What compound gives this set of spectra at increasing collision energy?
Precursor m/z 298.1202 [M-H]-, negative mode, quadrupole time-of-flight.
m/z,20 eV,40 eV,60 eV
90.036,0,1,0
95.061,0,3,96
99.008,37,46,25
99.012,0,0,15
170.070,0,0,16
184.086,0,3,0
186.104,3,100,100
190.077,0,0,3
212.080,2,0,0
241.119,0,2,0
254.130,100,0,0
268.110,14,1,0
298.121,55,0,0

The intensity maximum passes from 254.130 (C15H16N3O-) at low energy to 186.104 (C11H12N3-) at high energy.
Label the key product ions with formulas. 268.110 C15H14N3O2-; 254.130 C15H16N3O-; 186.104 C11H12N3-; 170.070 C10H8N3-; 99.012 C7HN-; 99.008 C4H3O3-; 95.061 C5H7N2-
What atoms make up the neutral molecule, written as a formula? C16H17N3O3
SMILES: Cc1cc(C)n(-c2cccc(N3CC(C(=O)O)CC3=O)c2)n1
